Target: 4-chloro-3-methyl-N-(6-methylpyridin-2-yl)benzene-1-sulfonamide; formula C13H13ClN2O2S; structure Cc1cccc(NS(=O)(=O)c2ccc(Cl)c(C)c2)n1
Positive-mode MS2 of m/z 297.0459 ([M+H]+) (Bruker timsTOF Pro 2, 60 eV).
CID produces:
'195.0929','5';'125.0162','12' <C5H5N2S+>;'108.0692','33' <C6H8N2+>;'99.0002','6';'91.0426','5' <C6H5N+>;
'90.0468','5' <C7H6+>;'89.0397','11' <C7H5+>;'81.0581','60';'80.0505','100' <C5H6N+>
Ion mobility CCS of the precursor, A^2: 165.7
